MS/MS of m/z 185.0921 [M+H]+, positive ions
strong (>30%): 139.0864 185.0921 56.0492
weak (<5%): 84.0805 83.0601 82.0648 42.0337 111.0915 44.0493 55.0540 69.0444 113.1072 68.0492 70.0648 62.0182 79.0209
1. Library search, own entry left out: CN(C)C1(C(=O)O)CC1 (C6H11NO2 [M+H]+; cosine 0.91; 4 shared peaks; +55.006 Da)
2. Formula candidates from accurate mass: C8H12N2O3 (+0.2 ppm), C6H14F2N2S (+1.3 ppm)
3. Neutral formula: C8H12N2O3
4. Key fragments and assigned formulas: 139.0864 C7H11N2O+; 84.0805 C5H10N+; 83.0601 C4H7N2+; 82.0648 C5H8N+; 56.0492 C3H6N+; 42.0337 C2H4N+
5. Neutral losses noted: CH2O2 (formic acid (or H2O + CO)) to 139.0864
6. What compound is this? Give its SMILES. O=C(O)CN1CCN(C2CC2)C1=O
7. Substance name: 2-(3-cyclopropyl-2-oxoimidazolidin-1-yl)acetic acid
8. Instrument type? Orbitrap ID-X
9. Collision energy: merged NCE 20/30/60
